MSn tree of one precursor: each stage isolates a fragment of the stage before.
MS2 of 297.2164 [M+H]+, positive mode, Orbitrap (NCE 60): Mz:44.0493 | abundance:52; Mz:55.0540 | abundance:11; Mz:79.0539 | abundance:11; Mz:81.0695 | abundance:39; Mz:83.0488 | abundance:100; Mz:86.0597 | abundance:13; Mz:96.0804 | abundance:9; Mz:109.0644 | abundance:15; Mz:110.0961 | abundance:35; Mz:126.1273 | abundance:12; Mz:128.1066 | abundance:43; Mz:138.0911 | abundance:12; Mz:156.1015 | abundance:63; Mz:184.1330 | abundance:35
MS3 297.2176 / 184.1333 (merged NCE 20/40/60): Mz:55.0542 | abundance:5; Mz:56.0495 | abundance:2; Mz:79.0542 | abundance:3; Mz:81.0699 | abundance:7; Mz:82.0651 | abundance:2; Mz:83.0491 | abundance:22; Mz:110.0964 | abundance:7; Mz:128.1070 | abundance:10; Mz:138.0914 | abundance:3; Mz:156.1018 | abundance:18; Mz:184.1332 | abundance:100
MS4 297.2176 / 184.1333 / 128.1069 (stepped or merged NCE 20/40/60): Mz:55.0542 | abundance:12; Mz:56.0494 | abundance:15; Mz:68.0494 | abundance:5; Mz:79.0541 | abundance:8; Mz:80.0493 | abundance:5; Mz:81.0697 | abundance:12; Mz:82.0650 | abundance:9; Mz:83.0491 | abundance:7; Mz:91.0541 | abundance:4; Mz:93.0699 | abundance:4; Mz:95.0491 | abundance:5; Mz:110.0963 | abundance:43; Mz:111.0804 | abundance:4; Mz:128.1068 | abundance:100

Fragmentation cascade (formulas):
C16H29N2O3+, minus C6H11NO gives C10H18NO2+, minus C3H4O gives C7H14NO+
{"formula": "C16H28N2O3", "smiles": "CC(C)CC1C(=O)NCCCN1C(=O)CCC1CCOC1"}
